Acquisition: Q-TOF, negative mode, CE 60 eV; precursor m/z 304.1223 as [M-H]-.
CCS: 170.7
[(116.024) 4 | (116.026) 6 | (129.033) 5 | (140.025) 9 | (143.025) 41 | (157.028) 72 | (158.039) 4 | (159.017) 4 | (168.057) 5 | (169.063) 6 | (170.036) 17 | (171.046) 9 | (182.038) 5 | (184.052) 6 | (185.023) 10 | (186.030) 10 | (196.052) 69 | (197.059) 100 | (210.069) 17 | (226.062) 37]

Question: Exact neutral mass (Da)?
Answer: 305.1288
Question: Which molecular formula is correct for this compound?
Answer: C14H16FN5O2
Question: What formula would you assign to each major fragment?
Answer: 157.028 C10H5O2-
Question: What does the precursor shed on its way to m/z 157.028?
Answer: C4H10FN5
Question: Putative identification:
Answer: N-[5-(5-cyclopropyl-1H-1,2,3,4-tetrazol-1-yl)-2-fluorophenyl]-2-ethoxyacetamide
Question: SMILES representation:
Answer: CCOCC(=O)Nc1cc(-n2nnnc2C2CC2)ccc1F
